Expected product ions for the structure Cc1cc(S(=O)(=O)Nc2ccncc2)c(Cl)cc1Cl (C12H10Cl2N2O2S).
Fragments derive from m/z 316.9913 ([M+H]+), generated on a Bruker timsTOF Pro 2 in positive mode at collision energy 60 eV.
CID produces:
m/z 67.0416(100), 79.0413(4), 89.0383(7), 93.0448(21), 94.0526(90), 96.0447(3), 98.9999(4), 110.9991(3), 123.0000(15), 158.9768(10), 181.0765(2)
